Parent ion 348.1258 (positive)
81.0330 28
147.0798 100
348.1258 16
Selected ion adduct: [M+H]+. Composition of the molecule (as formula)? C18H21NO4S. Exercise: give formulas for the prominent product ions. 147.0798 C10H11O+, 81.0330 C5H5O+. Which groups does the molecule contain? amide, sulfone, benzene ring, furan. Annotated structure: Cc1cc(C)c(C(=O)N2CC(S(=O)(=O)Cc3ccco3)C2)c(C)c1. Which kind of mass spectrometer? Orbitrap ID-X. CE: NCE 20%.
